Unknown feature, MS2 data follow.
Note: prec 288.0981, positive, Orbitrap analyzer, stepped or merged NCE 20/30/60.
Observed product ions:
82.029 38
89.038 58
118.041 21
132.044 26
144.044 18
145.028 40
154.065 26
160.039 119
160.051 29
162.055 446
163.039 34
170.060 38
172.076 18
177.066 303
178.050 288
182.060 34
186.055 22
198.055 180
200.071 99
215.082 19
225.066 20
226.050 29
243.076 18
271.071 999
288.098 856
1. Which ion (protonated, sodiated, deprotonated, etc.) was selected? [M+H]+
2. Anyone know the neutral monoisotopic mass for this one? 287.0906
3. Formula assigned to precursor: C14H14N3O4+
4. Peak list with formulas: 271.071 C14H11N2O4+; 198.055 C12H8NO2+; 177.066 C9H9N2O2+; 162.055 C9H8NO2+; 160.039 C9H6NO2+
5. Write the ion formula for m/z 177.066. C9H9N2O2+
6. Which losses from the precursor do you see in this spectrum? H3N (ammonia) to 271.071
7. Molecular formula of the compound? C14H13N3O4
8. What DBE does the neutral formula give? 10
9. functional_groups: imide; primary amine; benzene ring
10. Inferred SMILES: NCc1cccc2c1C(=O)N(C1CCC(=O)NC1=O)C2=O
